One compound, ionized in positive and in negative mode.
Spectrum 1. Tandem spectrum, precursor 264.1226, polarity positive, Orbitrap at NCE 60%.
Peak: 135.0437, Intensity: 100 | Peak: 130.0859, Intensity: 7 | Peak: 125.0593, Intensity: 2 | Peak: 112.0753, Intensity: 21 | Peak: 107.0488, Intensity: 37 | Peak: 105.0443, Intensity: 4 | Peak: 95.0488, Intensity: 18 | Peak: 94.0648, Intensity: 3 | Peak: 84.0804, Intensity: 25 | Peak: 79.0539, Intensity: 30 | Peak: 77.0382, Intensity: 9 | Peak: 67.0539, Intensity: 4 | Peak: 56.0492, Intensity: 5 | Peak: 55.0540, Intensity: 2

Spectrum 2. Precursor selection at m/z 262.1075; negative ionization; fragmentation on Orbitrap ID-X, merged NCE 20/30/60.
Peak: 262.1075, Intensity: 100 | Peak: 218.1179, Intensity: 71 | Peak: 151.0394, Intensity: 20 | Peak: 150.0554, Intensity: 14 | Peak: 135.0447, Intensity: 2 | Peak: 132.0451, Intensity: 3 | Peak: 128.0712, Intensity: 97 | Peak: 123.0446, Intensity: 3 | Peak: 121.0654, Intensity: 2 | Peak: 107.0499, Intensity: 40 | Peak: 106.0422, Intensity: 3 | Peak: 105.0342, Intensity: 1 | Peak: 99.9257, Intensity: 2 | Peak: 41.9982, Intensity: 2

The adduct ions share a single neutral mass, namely 263.1153 from 264.1226 as [M+H]+; 263.1148 from 262.1075 as [M-H]-.
1. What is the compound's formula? C14H17NO4
2. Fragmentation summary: from the [M-H]- precursor, 218.1179 C13H16NO2-; 150.0554 C8H8NO2-; 128.0712 C6H10NO2-; 107.0499 C7H7O-; 106.0422 C7H6O-
3. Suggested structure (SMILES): Cc1ccc(O)c(C(=O)N2CCC(C(=O)O)CC2)c1
